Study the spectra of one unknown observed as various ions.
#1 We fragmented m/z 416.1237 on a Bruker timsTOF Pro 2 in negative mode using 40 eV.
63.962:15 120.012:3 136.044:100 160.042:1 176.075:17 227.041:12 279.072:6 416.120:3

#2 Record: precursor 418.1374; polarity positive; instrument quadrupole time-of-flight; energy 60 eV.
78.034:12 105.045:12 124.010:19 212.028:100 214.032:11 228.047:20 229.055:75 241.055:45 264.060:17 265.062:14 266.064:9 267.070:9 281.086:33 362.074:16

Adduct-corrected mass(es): 417.1310 from 416.1237 as [M-H]-, 417.1301 from 418.1374 as [M+H]+.
So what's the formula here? C19H23N5O2S2. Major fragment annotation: from the [M-H]- precursor, 279.072 C15H11N4S-, 227.041 C11H7N4S-, 176.075 C7H14NO2S-, 136.044 C4H10NO2S-, 63.962 O2S-. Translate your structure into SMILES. c12ccsc1nc(-c1ccccn1)nc2NCC1(S(=O)(=O)NC(C)(C)C)CC1.
